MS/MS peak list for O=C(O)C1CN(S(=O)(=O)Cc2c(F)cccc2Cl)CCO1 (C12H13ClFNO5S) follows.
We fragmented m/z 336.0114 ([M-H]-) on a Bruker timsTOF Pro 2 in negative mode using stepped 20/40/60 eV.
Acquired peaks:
major (>30%): m/z 224.049 130.051 [C5H8NO3-] 336.012 [C12H12ClFNO5S-] 272.016
moderate (5-30%): m/z 292.022 [C11H12ClFNO3S-] 180.022
minor (<5%): m/z 162.011 201.974 [C7H5ClNO2S-] 252.043 227.989 [C9H7ClNO2S-]
